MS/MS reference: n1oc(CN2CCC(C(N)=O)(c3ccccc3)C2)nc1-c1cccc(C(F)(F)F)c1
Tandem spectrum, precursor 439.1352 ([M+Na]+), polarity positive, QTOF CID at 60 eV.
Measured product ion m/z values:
Minor, 0-5%: [129.0685	130.0763	144.0795]
Moderate, 5-30%: [90.0474	91.0532 [C7H7+]	105.0542 [C5H8NNa+]	117.0704 [C9H9+]	129.0707	147.0942	148.1064	158.0983	159.1029	174.0910 [C11H12NO+]	203.1184 [C12H15N2O+]	203.1229]
Major, 30-100%: [146.0967 [C10H12N+]]
CCS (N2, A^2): 203.5
